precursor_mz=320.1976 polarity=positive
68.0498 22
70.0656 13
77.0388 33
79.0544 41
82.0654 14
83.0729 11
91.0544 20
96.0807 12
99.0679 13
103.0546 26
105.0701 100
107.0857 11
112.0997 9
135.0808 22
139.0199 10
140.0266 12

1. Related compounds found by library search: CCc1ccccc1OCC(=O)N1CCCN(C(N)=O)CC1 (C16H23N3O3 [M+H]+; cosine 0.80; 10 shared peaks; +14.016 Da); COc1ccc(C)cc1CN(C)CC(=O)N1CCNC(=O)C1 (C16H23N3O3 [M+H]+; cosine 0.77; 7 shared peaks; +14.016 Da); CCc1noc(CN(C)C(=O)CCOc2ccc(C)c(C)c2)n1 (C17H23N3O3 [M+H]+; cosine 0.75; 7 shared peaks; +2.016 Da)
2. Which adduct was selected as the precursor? [M+H]+
3. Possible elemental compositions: C17H25N3O3 (+2.3 ppm), C12H25F4N3O2 (+6.4 ppm), C10H22FN9O2 (+7.1 ppm), C14H29N3O3S (-8.3 ppm), C14H26F5NO (-9.8 ppm); 17 CHNOPSFCl formulas within 10 ppm
4. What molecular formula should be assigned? C17H25N3O3
5. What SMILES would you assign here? C(C(N)=O)N1CCCN(C(=O)COc2cc(C)cc(C)c2)CC1
6. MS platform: Bruker timsTOF Pro 2
7. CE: 60 eV
8. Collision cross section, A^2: 171.1
